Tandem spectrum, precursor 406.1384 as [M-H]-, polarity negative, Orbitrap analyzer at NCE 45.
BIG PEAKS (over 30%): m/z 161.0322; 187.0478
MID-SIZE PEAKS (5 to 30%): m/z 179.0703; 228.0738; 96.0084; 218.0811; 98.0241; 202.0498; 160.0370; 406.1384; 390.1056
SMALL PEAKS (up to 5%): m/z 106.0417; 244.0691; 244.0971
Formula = C20H20F3N3O3
Name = 4-[3-(4-Methoxyphenyl)propanoyl]-1-[2-(trifluoromethyl)pyridin-4-yl]piperazin-2-one
Smiles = COc1ccc(CCC(=O)N2CCN(c3ccnc(C(F)(F)F)c3)C(=O)C2)cc1
